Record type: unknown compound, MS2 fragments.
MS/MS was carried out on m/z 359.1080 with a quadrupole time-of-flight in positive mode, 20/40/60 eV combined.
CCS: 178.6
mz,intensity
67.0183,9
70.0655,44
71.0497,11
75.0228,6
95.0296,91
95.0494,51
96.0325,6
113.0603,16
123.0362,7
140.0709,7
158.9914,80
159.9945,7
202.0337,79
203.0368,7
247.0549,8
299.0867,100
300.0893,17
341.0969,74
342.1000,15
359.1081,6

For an [M+H]+ ion, the uncharged species has mass 359.1080 - 1.0073 = 358.1007 Da.
Taking C15H19FN2O5S from the 116 candidates at 10 ppm (+2.4 ppm error, RDBE 7).
Fragment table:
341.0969 C15H18FN2O4S+, loss of water (H2O)
299.0867 C13H16FN2O3S+, loss of acetic acid (C2H4O2)
202.0337 C8H9FNO2S+, loss of C7H11NO3
158.9914 C6H4FO2S+, loss of C9H16N2O3
95.0296 C6H4F+, loss of C9H16N2O5S
Observed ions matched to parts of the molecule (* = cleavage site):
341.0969 *C(=O)CC1(NC(=O)C(C)NS(=O)(=O)c2ccc(F)cc2)CCC1
299.0867 *C1(NC(=O)C(C)NS(=O)(=O)c2ccc(F)cc2)CCC1
202.0337 *C(C)NS(=O)(=O)c1ccc(F)cc1
158.9914 *S(=O)(=O)c1ccc(F)cc1
The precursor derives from 2-{1-[2-(4-fluorobenzenesulfonamido)propanamido]cyclobutyl}acetic acid (C15H19FN2O5S), SMILES CC(NS(=O)(=O)c1ccc(F)cc1)C(=O)NC1(CC(=O)O)CCC1.
